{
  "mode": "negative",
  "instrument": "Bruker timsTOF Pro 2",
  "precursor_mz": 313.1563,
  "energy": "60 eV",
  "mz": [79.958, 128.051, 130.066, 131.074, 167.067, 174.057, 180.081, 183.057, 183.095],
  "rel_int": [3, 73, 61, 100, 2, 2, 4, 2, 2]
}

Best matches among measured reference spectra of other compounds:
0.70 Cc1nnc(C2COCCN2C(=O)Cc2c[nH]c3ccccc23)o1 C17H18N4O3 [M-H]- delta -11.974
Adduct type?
[M-H]-
What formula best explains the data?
C18H22N2O3
Identify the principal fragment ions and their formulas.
131.074 C9H9N-; 130.066 C9H8N-; 128.051 C9H6N-
Resolved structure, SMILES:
CCCc1nc(C)c(CN2CCCc3c(C(=O)O)cccc32)o1
